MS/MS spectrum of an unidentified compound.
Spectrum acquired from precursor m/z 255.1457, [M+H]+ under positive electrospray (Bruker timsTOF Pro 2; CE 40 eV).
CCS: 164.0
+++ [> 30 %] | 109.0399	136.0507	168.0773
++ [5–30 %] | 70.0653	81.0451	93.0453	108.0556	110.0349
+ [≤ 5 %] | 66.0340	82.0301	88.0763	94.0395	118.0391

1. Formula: C11H18N4O3
2. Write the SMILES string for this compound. COCCn1cc(NC(=O)N2CC(C)(O)C2)cn1
